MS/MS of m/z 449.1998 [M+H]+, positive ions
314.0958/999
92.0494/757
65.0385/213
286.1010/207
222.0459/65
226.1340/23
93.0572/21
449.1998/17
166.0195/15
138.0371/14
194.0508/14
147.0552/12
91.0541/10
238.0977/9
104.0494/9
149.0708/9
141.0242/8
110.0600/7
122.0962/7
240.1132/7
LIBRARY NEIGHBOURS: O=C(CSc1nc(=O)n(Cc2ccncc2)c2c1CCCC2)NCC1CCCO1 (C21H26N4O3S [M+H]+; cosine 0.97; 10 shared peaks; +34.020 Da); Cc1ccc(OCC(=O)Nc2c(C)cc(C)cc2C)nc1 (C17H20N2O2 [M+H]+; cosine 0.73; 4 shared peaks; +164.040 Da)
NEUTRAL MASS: 448.1933
CANDIDATE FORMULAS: C18H31F3O9 (+1.1 ppm), C17H29F5N4O2S (-1.4 ppm), C16H28N6O9 (+1.7 ppm), C25H28N4O2S (-1.7 ppm), C22H30Cl2N6 (+3.6 ppm); 97 CHNOPSFCl formulas within 5 ppm
FORMULA: C25H28N4O2S
PRECURSOR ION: C25H29N4O2S+
FRAGMENTS: 314.0958 C16H16N3O2S+; 286.1010 C15H16N3OS+; 222.0459 C10H10N2O2S+; 92.0494 C6H6N+
SMILES: Cc1cc(C)c(NC(=O)CSc2nc(=O)n(Cc3ccncc3)c3c2CCCC3)c(C)c1
INSTRUMENT: Orbitrap ID-X, MSn scans merged into one pseudo-MS2
COLLISION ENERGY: stepped or merged NCE 15/20/40/60
